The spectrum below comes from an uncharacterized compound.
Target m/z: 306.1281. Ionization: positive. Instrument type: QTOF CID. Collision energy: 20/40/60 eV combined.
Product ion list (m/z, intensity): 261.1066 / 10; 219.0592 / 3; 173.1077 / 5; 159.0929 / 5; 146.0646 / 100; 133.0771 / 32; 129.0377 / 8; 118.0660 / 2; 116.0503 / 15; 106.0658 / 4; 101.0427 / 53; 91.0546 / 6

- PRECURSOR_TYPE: [M+H]+
- Formula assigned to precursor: C15H20N3O2S+
- For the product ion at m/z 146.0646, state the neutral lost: C9H8N2O
- MolecularFormula: C15H19N3O2S
- Anyone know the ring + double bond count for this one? 8
- Deduced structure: NC(=O)C(CC)SC(C)c1nc(-c2ccccc2C)no1
- Give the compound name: 2-({1-[3-(2-methylphenyl)-1,2,4-oxadiazol-5-yl]ethyl}sulfanyl)butanamide
